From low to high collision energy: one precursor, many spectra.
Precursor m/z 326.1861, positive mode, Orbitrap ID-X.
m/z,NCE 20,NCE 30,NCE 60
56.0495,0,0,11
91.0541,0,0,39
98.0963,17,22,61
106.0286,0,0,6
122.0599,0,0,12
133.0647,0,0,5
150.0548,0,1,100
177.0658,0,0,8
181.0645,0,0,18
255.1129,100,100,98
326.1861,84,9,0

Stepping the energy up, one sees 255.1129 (C15H15N2O2+) lose its lead to 150.0548 (C8H8NO2+).
ADDUCT	[M+H]+
FORMULA	C19H23N3O2
NAME	N-BENZYL-6-OXO-1-[2-(PYRROLIDIN-1-YL)ETHYL]-1,6-DIHYDROPYRIDINE-3-CARBOXAMIDE
SMILES	O=C(NCc1ccccc1)c1ccc(=O)n(CCN2CCCC2)c1
